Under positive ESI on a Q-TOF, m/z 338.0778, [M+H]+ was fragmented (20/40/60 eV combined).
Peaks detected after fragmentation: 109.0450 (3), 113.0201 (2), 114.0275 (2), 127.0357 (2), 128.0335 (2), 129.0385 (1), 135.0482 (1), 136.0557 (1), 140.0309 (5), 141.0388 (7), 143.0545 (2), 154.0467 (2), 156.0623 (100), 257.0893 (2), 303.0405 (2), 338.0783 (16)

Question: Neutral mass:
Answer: 337.0697
Question: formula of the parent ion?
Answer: C15H14F2N3O2S+
Question: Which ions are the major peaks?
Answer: 156.0623 C8H8F2N+, 140.0309 C7H4F2N+
Question: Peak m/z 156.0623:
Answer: C8H8F2N+
Question: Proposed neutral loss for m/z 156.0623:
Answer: C7H6N2O2S
Question: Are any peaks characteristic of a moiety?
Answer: 109.0450 = fluorobenzyl
Question: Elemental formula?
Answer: C15H13F2N3O2S
Question: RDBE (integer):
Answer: 10
Question: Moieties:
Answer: aniline nitrogen; sulfonamide; benzene ring; aryl fluoride
Question: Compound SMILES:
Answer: Fc1cc(N(C)CC2=Nc3ccccc3S(=O)(=O)N2)ccc1F
